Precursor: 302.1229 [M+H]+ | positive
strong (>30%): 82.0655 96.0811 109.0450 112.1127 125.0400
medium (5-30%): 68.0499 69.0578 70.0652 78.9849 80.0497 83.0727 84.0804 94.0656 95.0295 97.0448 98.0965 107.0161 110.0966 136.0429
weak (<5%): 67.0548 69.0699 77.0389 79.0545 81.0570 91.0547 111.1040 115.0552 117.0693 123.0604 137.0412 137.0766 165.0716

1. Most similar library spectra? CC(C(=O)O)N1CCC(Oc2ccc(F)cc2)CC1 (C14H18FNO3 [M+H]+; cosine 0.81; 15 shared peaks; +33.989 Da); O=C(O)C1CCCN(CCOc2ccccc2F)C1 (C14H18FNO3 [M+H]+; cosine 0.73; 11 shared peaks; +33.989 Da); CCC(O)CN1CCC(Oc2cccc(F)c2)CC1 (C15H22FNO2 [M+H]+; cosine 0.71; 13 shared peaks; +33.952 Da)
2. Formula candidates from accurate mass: C14H20FNO3S (+2.8 ppm), C10H19N7S2 (+4.3 ppm), C12H17F2N5S (-5.5 ppm), C9H21ClFN5OS (+5.6 ppm), C7H17F2N7O2S (+7.9 ppm); 34 CHNOPSFCl formulas within 10 ppm
3. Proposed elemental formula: C14H20FNO3S
4. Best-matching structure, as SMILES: CS(=O)(=O)CCN1CCC(Oc2ccc(F)cc2)CC1
5. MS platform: Bruker timsTOF Pro 2
6. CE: 60 eV
7. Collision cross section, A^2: 169.9
